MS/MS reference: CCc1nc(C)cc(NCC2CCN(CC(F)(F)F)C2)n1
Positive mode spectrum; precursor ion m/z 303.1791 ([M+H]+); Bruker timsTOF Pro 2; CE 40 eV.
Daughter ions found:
110.022	121
112.038	68
123.092	999
124.038	35
138.053	150
138.104	283
150.103	300
152.069	54
164.069	259
166.085	715
178.135	166
303.179	664
